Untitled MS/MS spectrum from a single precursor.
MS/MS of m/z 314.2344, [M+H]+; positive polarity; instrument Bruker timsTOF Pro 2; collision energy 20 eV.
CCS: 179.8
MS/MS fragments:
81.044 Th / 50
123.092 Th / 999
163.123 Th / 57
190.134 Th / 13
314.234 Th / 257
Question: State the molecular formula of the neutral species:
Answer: C18H27N5
Question: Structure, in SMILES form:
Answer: CCCn1cc(CNCC2CCN(C)C2c2cccnc2)cn1
